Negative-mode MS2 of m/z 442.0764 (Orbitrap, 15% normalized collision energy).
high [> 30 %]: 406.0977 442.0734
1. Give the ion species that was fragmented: [M+Cl]-
2. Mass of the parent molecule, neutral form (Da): 407.1070
3. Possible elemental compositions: C19H22ClN3O3S (-0.1 ppm), C13H25F3N3O2PS2 (-1.9 ppm), C20H14F5N3O (+3.2 ppm), C10H23Cl2N7O6 (-4.1 ppm); 89 CHNOPSFCl formulas within 5 ppm
4. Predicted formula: C19H22ClN3O3S
5. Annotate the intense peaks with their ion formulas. 406.0977 C19H21ClN3O3S-
6. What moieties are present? aniline nitrogen, sulfonamide, urea, benzene ring, aryl chloride
7. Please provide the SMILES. O=C(NCCCc1ccccc1)Nc1ccc(Cl)c(N2CCCS2(=O)=O)c1
